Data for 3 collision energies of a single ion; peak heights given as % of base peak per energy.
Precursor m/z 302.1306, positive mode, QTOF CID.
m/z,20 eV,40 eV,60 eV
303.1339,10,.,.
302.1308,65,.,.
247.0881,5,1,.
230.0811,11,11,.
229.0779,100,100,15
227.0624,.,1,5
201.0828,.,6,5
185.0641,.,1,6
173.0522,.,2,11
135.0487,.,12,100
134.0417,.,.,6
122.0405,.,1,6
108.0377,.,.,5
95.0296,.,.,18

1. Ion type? [M+H]+
2. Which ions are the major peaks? 229.0779 C13H10FN2O+; 173.0522 C10H6FN2+; 95.0296 C6H4F+
3. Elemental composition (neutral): C16H16FN3O2
4. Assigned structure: O=C(c1nn(-c2ccccc2F)c2c1CCC2)N1CC(O)C1
